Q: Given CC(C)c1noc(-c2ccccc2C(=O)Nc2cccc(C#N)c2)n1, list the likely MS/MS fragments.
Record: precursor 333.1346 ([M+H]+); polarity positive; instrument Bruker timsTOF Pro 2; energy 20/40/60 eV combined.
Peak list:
90.0345 159 C6H4N+
102.0345 122 C7H4N+
117.0454 55 C7H5N2+
130.0303 262 C8H4NO+
173.0354 999 C9H5N2O2+
215.0819 37 C12H11N2O2+
CCS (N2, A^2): 182.9
